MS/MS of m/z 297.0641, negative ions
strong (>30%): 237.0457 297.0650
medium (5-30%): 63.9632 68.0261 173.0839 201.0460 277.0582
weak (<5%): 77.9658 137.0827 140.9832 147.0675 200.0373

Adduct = [M-H]-
Formula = C9H13F3N4O2S
Fragments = 277.0582 C9H11F2N4O2S-; 237.0457 C9H9N4O2S-; 201.0460 C6H9N4O2S-; 68.0261 C2H2N3-; 63.9632 O2S-
Rdbe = 4
Smiles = CC(C(F)(F)F)S(=O)(=O)NC1CCCn2ncnc21
Instrument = Bruker timsTOF Pro 2
Collision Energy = 20/40/60 eV combined
Ccs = 156.5
